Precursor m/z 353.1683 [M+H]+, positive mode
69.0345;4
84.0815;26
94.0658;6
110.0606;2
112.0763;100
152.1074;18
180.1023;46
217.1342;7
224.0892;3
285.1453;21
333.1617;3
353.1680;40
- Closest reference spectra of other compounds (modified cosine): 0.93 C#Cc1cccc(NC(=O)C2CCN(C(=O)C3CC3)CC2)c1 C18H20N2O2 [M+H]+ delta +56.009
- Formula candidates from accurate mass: C18H22F2N2O3 (+3.3 ppm), C14H26F5O2P (+5.6 ppm), C13H25FN4O4S (+8.4 ppm), C16H22ClFN6 (+9.0 ppm); 56 CHNOPSFCl formulas within 10 ppm
- Formula: C18H22F2N2O3
- Key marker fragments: 84.0815 = tetrahydropyridinium (piperidine type)
- Identify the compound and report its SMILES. Cc1ccc(NC(=O)C2CCN(C(=O)C3CC3)CC2)cc1OC(F)F
- Which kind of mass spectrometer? Bruker timsTOF Pro 2
- Collision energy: stepped 20/40/60 eV
- CCS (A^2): 183.4
